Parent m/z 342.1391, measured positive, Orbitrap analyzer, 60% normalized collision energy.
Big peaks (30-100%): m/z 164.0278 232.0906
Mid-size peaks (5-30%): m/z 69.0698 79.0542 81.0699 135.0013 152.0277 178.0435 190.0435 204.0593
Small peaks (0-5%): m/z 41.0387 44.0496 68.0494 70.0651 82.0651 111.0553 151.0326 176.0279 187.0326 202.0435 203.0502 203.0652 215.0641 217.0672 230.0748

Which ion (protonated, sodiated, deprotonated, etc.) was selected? [M+H]+
Possible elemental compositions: C17H25ClNO2P (+2.0 ppm), C11H18F3N5O4 (+2.2 ppm), C17H19N5OS (+2.3 ppm), C11H21F2N5O3S (-4.4 ppm); 24 CHNOPSFCl formulas within 5 ppm
Candidate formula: C17H19N5OS
Neutral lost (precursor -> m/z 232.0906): C5H6N2O
Identify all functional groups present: piperidine; thiophene; pyrimidine
Proposed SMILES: Cc1ccc(OCC2CCN(c3ncnc4sccc34)CC2)nn1
